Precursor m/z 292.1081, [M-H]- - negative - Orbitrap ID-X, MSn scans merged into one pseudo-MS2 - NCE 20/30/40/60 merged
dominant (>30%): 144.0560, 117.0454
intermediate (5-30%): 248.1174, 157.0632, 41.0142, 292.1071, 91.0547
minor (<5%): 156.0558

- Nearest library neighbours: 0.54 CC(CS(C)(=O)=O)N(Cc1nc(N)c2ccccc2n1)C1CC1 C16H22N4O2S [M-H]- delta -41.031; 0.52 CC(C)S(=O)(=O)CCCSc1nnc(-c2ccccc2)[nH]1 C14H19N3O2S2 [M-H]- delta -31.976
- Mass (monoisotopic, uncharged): 293.1164
- Determine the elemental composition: C17H15N3O2
- Interpreted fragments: 248.1174 C16H14N3-, 157.0632 C9H7N3-, 144.0560 C8H6N3-, 91.0547 C7H7-
- What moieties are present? carboxylic acid, benzene ring, pyrimidine
- Proposed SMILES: c12ccccc1ncnc2NC(Cc1ccccc1)C(=O)O
